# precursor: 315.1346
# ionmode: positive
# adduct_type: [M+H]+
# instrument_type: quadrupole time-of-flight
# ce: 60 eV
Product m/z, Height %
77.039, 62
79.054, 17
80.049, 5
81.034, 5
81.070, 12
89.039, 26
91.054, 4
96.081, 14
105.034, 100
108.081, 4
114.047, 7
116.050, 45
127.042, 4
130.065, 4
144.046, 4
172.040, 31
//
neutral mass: 314.1267
precursor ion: C17H19N2O4+
fragments: 172.040 C10H6NO2+, 116.050 C8H6N+, 105.034 C7H5O+, 96.081 C6H10N+, 89.039 C7H5+, 81.070 C6H9+, 79.054 C6H7+, 77.039 C6H5+
diagnostic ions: 77.039 = phenyl
formula: C17H18N2O4
rdbe: 10
groups: carboxylic acid, amide, benzene ring, piperidine
smiles: O=C(O)CC1CCCN(C(=O)c2cc(-c3ccccc3)on2)C1
